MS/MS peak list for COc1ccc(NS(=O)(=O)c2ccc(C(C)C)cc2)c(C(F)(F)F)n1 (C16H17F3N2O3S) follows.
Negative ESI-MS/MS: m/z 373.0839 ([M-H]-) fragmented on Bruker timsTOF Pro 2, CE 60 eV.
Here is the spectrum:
[63.9627, 8]
[107.0048, 2]
[119.0860, 65]
[135.0809, 11]
[155.0058, 7]
[183.0489, 100]
[342.0291, 2]
